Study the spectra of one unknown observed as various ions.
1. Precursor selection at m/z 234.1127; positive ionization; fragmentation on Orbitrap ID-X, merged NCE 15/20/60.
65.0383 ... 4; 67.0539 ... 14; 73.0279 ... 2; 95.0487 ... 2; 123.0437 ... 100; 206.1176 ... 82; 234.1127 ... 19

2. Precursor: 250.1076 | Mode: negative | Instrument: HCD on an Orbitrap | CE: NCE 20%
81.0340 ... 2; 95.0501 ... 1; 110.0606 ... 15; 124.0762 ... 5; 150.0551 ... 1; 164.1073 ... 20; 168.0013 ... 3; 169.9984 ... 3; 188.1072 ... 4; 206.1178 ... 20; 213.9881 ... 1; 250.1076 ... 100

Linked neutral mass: 251.1160 from 234.1127 as [M+H-H2O]+; 251.1149 from 250.1076 as [M-H]-
1. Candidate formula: C13H17NO4
2. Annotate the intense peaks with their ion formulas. from the [M+H-H2O]+ precursor, 206.1176 C12H16NO2+, 123.0437 C7H7O2+, 67.0539 C5H7+, 65.0383 C5H5+
3. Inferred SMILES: Cc1cc(C)c(C(=O)N2CCCCC2C(=O)O)o1
